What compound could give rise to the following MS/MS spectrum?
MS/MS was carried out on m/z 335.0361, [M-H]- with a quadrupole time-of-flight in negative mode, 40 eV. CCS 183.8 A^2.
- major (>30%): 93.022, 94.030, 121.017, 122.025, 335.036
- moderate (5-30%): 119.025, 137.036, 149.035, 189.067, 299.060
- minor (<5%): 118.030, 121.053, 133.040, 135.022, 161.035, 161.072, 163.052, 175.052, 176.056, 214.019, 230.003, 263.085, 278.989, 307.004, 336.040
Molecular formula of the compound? C16H14Cl2N2O2
Structure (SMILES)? O=C(c1ccc(O)nc1)N1CCCC1c1ccc(Cl)c(Cl)c1
Compound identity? 5-[2-(3,4-dichlorophenyl)pyrrolidine-1-carbonyl]pyridin-2-ol
